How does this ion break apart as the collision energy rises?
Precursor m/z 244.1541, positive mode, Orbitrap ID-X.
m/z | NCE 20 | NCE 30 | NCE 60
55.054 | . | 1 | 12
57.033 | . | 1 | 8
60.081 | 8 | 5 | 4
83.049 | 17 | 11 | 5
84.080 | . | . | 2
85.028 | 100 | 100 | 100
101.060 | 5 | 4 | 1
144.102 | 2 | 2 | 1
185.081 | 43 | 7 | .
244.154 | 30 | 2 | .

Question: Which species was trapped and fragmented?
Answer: [M]+
Question: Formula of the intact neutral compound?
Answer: C12H22NO4+
Question: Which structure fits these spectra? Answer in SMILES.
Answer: CC=C(C)C(=O)OC(CC(=O)O)C[N+](C)(C)C
Question: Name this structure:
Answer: Tigloyl-L-carnitine (chloride)
